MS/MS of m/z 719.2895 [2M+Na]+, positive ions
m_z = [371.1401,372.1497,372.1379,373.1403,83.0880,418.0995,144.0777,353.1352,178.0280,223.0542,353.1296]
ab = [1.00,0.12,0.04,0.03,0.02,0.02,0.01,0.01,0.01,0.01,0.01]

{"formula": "C18H24N2O3S", "fragments": "371.1401 C18H24N2NaO3S+", "rdbe": "8", "smiles": "Cc1ccc(S(=O)(=O)NCC2(C(O)C(C)C)CC2)c2cccnc12", "instrument": "Bruker timsTOF Pro 2", "collision_energy": "60 eV", "ccs": "265.2"}
